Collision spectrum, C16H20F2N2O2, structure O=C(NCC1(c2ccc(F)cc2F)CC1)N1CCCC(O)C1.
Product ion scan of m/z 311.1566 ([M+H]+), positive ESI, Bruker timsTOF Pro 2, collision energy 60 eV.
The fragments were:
ProductMz: 165.0516, 152.0415, 151.0372, 139.0358, 127.0357, 119.0295, 99.0234, 84.0808, 82.0649, 82.0282, 67.0542, 67.0420
int: 4, 3, 3, 17, 100, 18, 6, 73, 6, 4, 6, 4
ion: C10H7F2+, -, C9H5F2+, C8H5F2+, C7H5F2+, C8H4F+, -, C5H10N+, C5H8N+, C4H4NO+, C5H7+, C4H5N+
Collision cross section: 168.0
